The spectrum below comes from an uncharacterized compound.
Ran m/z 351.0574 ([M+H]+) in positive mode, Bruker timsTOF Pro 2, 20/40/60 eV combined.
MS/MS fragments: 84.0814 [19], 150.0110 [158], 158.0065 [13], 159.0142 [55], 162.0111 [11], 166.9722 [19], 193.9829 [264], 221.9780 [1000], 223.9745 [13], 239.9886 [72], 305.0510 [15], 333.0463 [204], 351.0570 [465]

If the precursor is [M+H]+, then M = 351.0574 - 1.0073 = 350.0501 Da.
Mass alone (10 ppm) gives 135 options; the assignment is C16H15ClN2O3S, error +2.7 ppm, RDBE 10.
Identify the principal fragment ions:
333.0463 C16H14ClN2O2S+, loss of water (H2O)
221.9780 C10H5ClNOS+, loss of C6H11NO2
193.9829 C9H5ClNS+, loss of C7H11NO3
159.0142 C9H5NS+, loss of C7H11ClNO3
Proposed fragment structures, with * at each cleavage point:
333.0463 *C(=O)C1CCCN(C(=O)c2csc(-c3ccc(Cl)cc3)n2)C1
221.9780 *C(=O)c1csc(-c2ccc(Cl)cc2)n1
193.9829 *c1csc(-c2ccc(Cl)cc2)n1
159.0142 *c1ccc(-c2nc(*)cs2)cc1
Match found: C16H15ClN2O3S / O=C(O)C1CCCN(C(=O)c2csc(-c3ccc(Cl)cc3)n2)C1
